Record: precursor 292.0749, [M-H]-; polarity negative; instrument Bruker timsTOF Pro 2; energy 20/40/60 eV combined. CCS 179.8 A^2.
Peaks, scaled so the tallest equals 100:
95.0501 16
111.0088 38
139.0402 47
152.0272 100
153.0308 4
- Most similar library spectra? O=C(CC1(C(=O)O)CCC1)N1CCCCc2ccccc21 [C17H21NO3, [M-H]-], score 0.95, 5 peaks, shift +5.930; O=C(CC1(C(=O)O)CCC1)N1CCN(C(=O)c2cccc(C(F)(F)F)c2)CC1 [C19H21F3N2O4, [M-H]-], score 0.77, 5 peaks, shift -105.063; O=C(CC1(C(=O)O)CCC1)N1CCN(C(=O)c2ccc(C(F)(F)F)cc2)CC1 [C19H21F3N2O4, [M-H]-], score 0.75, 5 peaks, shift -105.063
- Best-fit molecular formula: C15H16ClNO3
- Top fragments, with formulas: 152.0272 C8H7ClN-, 139.0402 C7H7O3-, 111.0088 C5H3O3-, 95.0501 C6H7O-
- Putative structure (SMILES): O=C(CC1(C(=O)O)CCC1)N1CCc2ccc(Cl)cc21
